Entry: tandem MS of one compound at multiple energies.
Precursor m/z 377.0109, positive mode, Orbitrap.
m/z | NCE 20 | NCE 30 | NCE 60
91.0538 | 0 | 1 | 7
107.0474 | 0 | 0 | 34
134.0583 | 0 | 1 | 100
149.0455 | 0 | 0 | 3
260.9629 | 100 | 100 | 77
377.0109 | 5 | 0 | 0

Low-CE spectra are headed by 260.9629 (C6H6IN4+); high-CE spectra are headed by 134.0583 (C6H6N4+).
{"adduct": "[M+H]+", "fragments": "260.9629 C6H6IN4+; 134.0583 C6H6N4+", "formula": "C11H13IN4O3", "smiles": "Nc1ncnc2c1c(I)cn2C1CC(O)C(CO)O1"}
